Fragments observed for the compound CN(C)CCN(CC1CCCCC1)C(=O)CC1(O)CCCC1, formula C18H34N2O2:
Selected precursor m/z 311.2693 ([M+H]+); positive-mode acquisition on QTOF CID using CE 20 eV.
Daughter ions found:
182.1545 10 C11H20NO+
248.2014 15 C16H26NO+
266.2118 100 C16H28NO2+
293.2583 7 C18H33N2O+
311.2698 60 C18H35N2O2+
CCS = 181.8
